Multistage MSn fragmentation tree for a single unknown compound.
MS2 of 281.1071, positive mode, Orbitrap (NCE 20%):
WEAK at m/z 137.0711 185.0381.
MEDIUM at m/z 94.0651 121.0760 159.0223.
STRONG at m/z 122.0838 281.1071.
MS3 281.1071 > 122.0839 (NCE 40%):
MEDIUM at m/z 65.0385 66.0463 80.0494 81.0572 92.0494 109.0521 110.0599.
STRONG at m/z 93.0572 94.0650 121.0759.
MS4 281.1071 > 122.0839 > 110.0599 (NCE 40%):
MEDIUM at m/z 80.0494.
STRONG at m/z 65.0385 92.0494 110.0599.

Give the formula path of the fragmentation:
C12H17N4O2S+ -(C5H7N2O2S)-> C7H10N2+
Adduct: [M+H]+
Formula: C12H16N4O2S
Smiles: CCn1cc(S(=O)(=O)N(C)c2cccc(C)n2)cn1
